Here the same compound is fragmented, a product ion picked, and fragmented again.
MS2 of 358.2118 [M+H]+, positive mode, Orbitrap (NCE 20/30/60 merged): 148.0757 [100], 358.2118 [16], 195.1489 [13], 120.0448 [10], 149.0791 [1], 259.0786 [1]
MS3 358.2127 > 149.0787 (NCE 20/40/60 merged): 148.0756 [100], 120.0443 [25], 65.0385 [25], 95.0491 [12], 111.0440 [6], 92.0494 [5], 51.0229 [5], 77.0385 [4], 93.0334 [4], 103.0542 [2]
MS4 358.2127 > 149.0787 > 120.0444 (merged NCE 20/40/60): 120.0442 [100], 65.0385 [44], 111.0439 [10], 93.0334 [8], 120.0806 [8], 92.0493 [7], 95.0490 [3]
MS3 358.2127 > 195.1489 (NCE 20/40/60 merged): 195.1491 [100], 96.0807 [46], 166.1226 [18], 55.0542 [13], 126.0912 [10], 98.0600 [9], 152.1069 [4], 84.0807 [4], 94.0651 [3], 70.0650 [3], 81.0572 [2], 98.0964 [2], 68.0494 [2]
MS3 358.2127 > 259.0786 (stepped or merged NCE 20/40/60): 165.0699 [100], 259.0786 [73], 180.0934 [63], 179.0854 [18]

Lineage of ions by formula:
C20H28N3O3+ -(C9H9NO2)-> C11H19N2O+
Question: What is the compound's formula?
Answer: C20H27N3O3
Question: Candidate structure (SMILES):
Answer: O=C(CN1CCOc2ccccc21)N1CCC(C(=O)N2CCCC2)CC1
